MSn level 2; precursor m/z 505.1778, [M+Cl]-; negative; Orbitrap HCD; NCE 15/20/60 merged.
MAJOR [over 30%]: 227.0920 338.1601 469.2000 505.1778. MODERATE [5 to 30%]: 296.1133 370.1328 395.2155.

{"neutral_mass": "470.2100", "formula": "C23H30N6O3S", "precursor_ion": "C23H30ClN6O3S-", "fragments": "469.2000 C23H29N6O3S-", "rdbe": "12", "smiles": "CCCn1c(=O)c2ccc(C(=O)NC3CCCC3)cc2n2c(SCC(=O)NC(C)C)nnc12"}
